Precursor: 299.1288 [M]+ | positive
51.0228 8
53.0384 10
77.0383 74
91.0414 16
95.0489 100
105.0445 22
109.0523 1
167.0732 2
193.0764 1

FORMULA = C19H15N4+
FRAGMENTS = 77.0383 C6H5+
CLASS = Organoheterocyclic compounds > Azoles > Tetrazoles
SMILES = c1ccc(-c2nn(-c3ccccc3)[n+](-c3ccccc3)n2)cc1
NAME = Triphenyltetrazolium
INSTRUMENT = Orbitrap ID-X
COLLISION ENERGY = NCE 60
